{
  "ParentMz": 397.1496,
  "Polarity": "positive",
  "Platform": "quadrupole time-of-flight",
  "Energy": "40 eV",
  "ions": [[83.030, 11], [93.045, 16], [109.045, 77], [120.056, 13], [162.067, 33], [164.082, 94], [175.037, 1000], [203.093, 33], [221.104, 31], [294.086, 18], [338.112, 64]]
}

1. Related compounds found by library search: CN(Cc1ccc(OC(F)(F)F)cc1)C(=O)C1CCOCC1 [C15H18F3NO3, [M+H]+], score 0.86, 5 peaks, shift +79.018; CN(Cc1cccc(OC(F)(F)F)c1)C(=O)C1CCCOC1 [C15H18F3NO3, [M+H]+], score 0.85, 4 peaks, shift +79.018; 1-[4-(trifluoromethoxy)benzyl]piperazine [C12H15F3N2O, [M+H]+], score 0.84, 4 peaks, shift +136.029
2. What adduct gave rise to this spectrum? [M+H]+
3. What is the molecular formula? C18H19F3N4O3
4. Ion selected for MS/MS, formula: C18H20F3N4O3+
5. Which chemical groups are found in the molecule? amide; benzene ring; morpholine; pyrimidine; trifluoromethyl
6. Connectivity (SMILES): CN(Cc1cccc(OC(F)(F)F)c1)C(=O)c1ccnc(N2CCOCC2)n1
7. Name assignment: N-methyl-2-(morpholin-4-yl)-N-{[3-(trifluoromethoxy)phenyl]methyl}pyrimidine-4-carboxamide
